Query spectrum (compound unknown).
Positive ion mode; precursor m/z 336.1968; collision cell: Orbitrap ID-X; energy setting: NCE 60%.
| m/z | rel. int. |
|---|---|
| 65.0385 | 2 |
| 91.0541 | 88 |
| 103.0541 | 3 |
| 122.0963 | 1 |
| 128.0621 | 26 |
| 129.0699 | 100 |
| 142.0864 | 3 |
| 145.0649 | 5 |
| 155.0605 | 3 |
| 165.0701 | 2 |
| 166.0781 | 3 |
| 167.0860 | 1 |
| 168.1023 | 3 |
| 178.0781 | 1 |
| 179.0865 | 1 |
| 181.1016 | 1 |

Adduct [M+H]+ -> M = 336.1968 - 1.0073 = 335.1895 Da
Accurate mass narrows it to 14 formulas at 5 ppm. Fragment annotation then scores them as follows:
C19H26FNO3 -0.4 ppm, 96%
C15H25N7S +0.9 ppm, 95%
C13H27FN5O2P +2.6 ppm, 53%
C22H25NO2 +3.0 ppm, 99%
Coverage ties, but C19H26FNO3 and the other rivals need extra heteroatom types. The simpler C22H25NO2 is right (+3.0 ppm; RDBE 11).
Can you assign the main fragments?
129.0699 C10H9+, loss of C12H17NO2
128.0621 C10H8+, loss of C12H18NO2
91.0541 C7H7+, loss of C15H19NO2
Structural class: Benzenoids > Benzene and substituted derivatives > Diphenylmethanes
With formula C22H25NO2, the structure that explains the spectrum is c1ccc(C(=CCCN2CCCC(C(=O)O)C2)c2ccccc2)cc1.
